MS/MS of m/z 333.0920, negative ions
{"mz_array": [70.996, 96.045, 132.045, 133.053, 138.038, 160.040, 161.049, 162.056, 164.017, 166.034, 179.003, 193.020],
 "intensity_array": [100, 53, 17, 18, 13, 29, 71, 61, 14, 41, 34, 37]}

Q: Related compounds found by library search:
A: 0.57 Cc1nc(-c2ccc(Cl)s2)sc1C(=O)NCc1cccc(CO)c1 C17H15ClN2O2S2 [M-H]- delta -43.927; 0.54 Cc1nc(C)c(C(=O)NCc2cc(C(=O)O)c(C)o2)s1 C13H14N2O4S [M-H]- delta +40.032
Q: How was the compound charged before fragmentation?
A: [M-H]-
Q: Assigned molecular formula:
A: C16H18N2O4S
Q: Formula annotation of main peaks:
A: 166.034 C8H8NOS-, 164.017 C8H6NOS-, 138.038 C7H8NS-, 96.045 C5H6NO-
Q: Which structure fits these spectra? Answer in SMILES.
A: Cc1nc(C2CCCC2)sc1C(=O)NCc1ccc(C(=O)O)o1
Q: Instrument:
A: Bruker timsTOF Pro 2
Q: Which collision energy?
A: 60 eV
Q: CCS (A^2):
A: 193.3
